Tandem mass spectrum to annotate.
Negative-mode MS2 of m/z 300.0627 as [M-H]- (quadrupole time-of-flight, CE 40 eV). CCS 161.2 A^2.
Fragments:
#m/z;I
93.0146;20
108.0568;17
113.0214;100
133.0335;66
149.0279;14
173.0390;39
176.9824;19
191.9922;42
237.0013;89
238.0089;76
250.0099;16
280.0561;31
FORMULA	C12H13F2N3O2S
SMILES	CC(C)n1nccc1NS(=O)(=O)c1ccc(F)cc1F
